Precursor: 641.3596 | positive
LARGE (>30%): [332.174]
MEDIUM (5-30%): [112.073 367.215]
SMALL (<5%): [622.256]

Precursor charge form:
[2M+Na]+
Uncharged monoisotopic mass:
309.1853
Best-fit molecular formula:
C16H24FN3O2
Formula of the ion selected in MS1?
C32H48F2N6NaO4+
Determine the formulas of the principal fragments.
332.174 C16H24FN3NaO2+; 112.073 C4H11NNaO+
Which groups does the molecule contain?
alcohol; aniline nitrogen; urea; benzene ring; piperidine; aryl fluoride
Output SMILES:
CCC(CO)NC(=O)NC1CCCN(c2cccc(F)c2)C1
Instrument:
Bruker timsTOF Pro 2
Collision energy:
40 eV
CCS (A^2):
236.4
